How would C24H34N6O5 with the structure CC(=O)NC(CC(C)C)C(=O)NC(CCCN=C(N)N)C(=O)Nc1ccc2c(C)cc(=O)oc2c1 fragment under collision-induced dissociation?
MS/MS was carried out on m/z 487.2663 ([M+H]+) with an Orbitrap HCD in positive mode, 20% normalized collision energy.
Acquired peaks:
487.2656  100% / 315.1457  7% / 312.2032  6% / 176.0707  5% / 156.1018  18% / 128.1069  10% / 115.0865  4% / 112.0867  3% / 86.0963  2%
